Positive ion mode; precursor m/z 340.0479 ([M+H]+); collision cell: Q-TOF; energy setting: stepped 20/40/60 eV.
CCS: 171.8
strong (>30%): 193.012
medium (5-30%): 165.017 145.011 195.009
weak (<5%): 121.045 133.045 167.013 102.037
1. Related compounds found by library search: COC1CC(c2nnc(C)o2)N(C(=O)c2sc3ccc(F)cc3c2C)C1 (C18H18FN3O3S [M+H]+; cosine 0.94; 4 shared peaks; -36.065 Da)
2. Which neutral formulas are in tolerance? C15H14FNO3S2 (+2.1 ppm), C10H10ClN9OS (-3.3 ppm), C9H15FN5O2PS2 (+5.1 ppm), C17H9NO7 (+8.0 ppm), C11H12ClF2N3O5 (-8.1 ppm); 103 CHNOPSFCl formulas within 10 ppm
3. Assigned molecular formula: C15H14FNO3S2
4. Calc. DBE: 9
5. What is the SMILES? Cc1c(C(=O)NC2(C(=O)O)CCSC2)sc2cccc(F)c12
6. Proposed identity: 3-(4-fluoro-3-methyl-1-benzothiophene-2-amido)thiolane-3-carboxylic acid
